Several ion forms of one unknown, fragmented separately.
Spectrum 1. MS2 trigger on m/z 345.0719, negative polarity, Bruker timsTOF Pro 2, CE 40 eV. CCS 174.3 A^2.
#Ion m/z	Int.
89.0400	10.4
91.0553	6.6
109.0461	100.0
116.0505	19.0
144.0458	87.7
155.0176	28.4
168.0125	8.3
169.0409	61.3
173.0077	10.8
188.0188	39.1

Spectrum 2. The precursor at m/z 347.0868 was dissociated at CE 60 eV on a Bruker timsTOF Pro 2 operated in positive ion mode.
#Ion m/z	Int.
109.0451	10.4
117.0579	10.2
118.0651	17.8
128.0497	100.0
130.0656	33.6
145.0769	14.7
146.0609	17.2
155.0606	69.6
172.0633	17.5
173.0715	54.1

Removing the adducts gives 346.0792 from 345.0719 as [M-H]-, 346.0795 from 347.0868 as [M+H]+.
1. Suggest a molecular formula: C17H15FN2O3S
2. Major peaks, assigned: from the [M-H]- precursor, 188.0188 C7H7FNO2S-, 155.0176 C7H7O2S-, 144.0458 C9H6NO-, 116.0505 C8H6N-, 109.0461 C7H6F-
3. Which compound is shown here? 2-fluoro-5-methyl-N-[(2-oxo-1,2-dihydroquinolin-4-yl)methyl]benzene-1-sulfonamide
4. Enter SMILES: Cc1ccc(F)c(S(=O)(=O)NCc2cc(=O)[nH]c3ccccc23)c1
